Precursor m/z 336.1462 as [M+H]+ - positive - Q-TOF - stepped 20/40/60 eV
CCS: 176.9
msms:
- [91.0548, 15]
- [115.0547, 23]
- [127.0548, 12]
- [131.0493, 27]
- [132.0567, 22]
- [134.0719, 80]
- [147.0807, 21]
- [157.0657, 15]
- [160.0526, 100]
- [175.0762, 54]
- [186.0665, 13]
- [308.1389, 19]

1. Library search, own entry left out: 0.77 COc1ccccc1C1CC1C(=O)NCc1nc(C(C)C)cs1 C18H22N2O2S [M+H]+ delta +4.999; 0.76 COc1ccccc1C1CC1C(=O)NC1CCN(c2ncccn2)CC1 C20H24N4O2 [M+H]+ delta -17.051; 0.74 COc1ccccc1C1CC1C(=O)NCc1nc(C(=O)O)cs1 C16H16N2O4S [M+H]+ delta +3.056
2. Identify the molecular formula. C18H17N5O2
3. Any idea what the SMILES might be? COc1cccc(C2CC2C(=O)Nc2cccc(-n3cnnn3)c2)c1
4. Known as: 2-(3-methoxyphenyl)-N-[3-(1H-1,2,3,4-tetrazol-1-yl)phenyl]cyclopropane-1-carboxamide
